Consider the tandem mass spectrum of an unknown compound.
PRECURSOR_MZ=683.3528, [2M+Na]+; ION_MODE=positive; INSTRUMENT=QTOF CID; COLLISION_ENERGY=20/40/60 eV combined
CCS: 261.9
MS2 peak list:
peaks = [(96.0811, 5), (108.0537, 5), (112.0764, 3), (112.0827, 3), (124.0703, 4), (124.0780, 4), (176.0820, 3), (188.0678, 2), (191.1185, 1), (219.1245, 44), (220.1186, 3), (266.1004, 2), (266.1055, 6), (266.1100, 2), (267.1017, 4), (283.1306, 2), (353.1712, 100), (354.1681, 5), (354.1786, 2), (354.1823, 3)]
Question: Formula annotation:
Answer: C16H22N6O2
Question: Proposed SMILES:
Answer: CCCc1nc(CN2CCC(C(=O)Nc3ncccn3)CC2)no1
